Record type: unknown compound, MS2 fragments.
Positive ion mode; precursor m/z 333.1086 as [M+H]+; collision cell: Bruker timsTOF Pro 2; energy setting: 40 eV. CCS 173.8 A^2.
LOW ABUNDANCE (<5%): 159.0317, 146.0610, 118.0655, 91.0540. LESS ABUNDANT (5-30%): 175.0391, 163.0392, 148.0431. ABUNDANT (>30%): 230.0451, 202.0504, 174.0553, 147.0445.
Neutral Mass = 332.1008
Precursor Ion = C16H17N2O6+
Formula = C16H16N2O6
Rdbe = 10
Smiles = CN(CCC(=O)O)C(=O)c1ncoc1-c1ccc2c(c1)OCCO2
